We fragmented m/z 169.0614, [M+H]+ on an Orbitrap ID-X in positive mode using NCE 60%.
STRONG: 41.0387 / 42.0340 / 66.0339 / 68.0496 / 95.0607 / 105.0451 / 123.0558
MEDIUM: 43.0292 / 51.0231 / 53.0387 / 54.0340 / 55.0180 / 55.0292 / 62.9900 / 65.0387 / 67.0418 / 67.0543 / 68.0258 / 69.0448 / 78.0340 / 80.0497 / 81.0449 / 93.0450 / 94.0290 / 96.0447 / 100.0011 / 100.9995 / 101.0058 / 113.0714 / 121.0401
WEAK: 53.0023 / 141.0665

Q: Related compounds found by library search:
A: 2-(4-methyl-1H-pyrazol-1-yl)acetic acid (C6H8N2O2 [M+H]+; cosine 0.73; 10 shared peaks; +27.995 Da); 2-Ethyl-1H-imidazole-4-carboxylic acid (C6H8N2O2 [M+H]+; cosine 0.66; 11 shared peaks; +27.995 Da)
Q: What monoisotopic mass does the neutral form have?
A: 168.0535
Q: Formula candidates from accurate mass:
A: C4H9FN2O4 (-3.0 ppm), C7H8N2O3 (+3.8 ppm)
Q: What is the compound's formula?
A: C7H8N2O3
Q: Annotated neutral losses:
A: CH2O2 (formic acid (or H2O + CO)) to 123.0558
Q: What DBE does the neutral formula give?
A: 5
Q: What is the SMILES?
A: Cc1ccc(=O)n(CC(=O)O)n1
